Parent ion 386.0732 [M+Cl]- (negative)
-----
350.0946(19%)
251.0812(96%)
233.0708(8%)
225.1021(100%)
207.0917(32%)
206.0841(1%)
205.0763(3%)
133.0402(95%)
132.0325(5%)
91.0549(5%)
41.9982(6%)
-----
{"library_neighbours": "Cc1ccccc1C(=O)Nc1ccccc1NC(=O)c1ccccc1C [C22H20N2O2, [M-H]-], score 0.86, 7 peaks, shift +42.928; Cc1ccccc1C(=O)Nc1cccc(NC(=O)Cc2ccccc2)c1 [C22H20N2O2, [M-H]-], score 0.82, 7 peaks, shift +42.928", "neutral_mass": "351.1041", "formula": "C19H17N3O2S", "smiles": "Cc1ccccc1C(=O)Nc1ccccc1NC(=O)Nc1cccs1", "instrument": "Orbitrap ID-X, MSn scans merged into one pseudo-MS2", "collision_energy": "NCE 15/20/40/60 merged"}
